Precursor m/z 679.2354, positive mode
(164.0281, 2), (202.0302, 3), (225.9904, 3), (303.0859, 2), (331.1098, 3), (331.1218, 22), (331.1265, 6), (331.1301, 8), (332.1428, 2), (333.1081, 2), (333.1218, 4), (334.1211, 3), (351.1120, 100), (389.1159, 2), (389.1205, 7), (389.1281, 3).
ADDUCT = [2M+Na]+
NEUTRAL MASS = 328.1223
FORMULA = C18H17FN2O3
FRAGMENTS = 351.1120 C18H17FN2NaO3+
GROUPS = amide; benzene ring; aryl fluoride
SMILES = Cc1ccc2c(c1)OCCN2C(=O)CNC(=O)c1cccc(F)c1
INSTRUMENT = Bruker timsTOF Pro 2
COLLISION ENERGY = 60 eV
CCS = 254.1
